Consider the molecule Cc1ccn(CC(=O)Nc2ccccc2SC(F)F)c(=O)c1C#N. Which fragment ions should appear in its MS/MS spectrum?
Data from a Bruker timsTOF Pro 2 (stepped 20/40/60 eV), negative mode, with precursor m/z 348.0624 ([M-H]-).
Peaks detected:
strong (>30%): 133.041 [C7H5N2O-] 298.066 [C15H12N3O2S-]
medium (5-30%): 124.023 134.007 [C7H4NS-] 348.063 [C16H12F2N3O2S-]
weak (<5%): 147.056 [C8H7N2O-]
CCS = 176.2
